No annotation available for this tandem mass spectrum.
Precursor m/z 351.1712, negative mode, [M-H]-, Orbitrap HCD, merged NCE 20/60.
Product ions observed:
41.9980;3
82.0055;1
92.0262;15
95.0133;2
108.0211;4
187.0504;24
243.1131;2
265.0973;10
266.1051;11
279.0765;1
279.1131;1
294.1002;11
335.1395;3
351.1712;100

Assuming [M-H]-, what neutral mass results? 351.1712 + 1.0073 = 352.1785 Da.
Searched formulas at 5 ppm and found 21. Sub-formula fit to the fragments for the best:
C21H24N2O3 -0.6 ppm, 100%
C17H28F3O2P +1.6 ppm, 97%
C15H25N6O2P +2.3 ppm, 100%
Coverage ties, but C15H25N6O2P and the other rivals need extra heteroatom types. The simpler C21H24N2O3 is right (-0.6 ppm; RDBE 11).
Annotated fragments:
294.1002 C17H14N2O3-, loss of C4H9
266.1051 C16H14N2O2-, loss of C5H9O
265.0973 C16H13N2O2-, loss of C5H10O
187.0504 C10H7N2O2-, loss of C11H16O
92.0262 C6H4O-, loss of C15H19N2O2
Parts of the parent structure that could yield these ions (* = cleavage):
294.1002 *N1C(=O)CCc2cc(NC(=O)c3cccc(OC)c3)ccc21
266.1051 *c1cccc(C(=O)Nc2ccc3c(c2)CCC(=O)N3*)c1
265.0973 *c1cccc(C(=O)Nc2ccc3c(c2)CCC(=O)N3*)c1
187.0504 *C(=O)Nc1ccc2c(c1)CCC(=O)N2*
All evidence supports C21H24N2O3 with the connectivity COc1cccc(C(=O)Nc2ccc3c(c2)CCC(=O)N3CC(C)C)c1.
